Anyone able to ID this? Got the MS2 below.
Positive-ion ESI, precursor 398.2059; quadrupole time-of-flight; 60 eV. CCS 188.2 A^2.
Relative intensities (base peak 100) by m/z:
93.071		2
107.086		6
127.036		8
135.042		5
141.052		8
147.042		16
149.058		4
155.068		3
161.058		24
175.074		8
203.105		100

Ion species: [M+H]+. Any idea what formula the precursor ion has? C20H27F3N3O2+. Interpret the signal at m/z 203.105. C11H14F3+. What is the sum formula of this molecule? C20H26F3N3O2. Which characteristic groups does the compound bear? amide; piperidine; trifluoromethyl. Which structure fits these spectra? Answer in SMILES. Cc1noc(C2CCCCN2C(=O)C23CC4CC(C2)CC(C(F)(F)F)(C4)C3)n1.
